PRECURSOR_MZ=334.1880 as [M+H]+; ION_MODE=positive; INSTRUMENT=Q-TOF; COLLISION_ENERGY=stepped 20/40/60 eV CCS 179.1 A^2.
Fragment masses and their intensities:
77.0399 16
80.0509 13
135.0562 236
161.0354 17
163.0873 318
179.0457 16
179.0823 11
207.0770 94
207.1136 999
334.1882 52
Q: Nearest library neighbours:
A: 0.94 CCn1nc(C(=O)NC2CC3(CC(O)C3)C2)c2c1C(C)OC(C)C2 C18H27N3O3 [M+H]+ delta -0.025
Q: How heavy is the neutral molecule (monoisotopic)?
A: 333.1801
Q: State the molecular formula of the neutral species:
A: C16H23N5O3
Q: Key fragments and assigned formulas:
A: 207.1136 C11H15N2O2+; 163.0873 C9H11N2O+; 135.0562 C7H7N2O+
Q: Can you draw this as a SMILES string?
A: CCn1nc(C(=O)N(C)Cc2nc(C)no2)c2c1C(C)OC(C)C2
